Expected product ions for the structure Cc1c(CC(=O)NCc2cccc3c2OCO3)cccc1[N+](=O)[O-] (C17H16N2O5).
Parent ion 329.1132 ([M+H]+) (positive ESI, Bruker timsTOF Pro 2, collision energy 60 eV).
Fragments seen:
major: [77.0396 [C6H5+] 105.0342 [C7H5O+] 135.0448 [C8H7O2+]]
moderate: [79.0553 [C6H7+]]
minor: [91.0554 [C7H7+] 103.0548 [C8H7+]]
